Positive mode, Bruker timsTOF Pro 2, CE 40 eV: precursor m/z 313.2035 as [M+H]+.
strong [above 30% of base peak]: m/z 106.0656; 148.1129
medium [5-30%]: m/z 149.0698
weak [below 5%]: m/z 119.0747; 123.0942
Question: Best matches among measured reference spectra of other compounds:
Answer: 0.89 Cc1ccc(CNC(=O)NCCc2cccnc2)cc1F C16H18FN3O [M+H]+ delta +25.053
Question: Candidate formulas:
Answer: C18H24N4O (+3.9 ppm), C8H22F2N10O (+5.2 ppm), C17H28O5 (+8.2 ppm); 18 CHNOPSFCl formulas within 10 ppm
Question: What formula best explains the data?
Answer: C18H24N4O
Question: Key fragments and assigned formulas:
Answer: 148.1129 C10H14N+, 119.0747 C8H9N+, 106.0656 C7H8N+
Question: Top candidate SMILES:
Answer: CCCNc1ccc(CNC(=O)NC(C)c2ccccn2)cc1
